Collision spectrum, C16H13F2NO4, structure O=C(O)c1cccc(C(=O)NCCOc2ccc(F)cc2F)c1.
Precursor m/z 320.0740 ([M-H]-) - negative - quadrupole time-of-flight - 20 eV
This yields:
- major (>30%): 129.016 [C6H3F2O-], 190.052
- moderate (5-30%): 146.062 [C9H8NO-], 320.075 [C16H12F2NO4-]
CCS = 172.0
